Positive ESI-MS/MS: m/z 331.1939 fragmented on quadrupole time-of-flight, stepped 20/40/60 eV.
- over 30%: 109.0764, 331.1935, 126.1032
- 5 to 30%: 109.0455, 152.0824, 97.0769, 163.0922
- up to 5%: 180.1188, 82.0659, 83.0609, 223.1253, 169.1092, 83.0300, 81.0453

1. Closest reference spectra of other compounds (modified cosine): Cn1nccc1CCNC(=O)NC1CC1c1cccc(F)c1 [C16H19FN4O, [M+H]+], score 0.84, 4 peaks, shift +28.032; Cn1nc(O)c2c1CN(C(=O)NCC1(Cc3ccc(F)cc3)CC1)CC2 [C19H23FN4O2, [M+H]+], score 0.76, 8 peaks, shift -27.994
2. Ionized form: [M+H]+
3. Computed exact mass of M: 330.1856
4. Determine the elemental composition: C18H23FN4O
5. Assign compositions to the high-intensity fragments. 152.0824 C7H10N3O+, 126.1032 C6H12N3+, 109.0764 C6H9N2+, 109.0455 C7H6F+, 97.0769 C5H9N2+
6. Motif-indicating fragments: 109.0455 = fluorobenzyl
7. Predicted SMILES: Cn1nccc1CCNC(=O)NCC1(c2ccc(F)cc2)CCC1
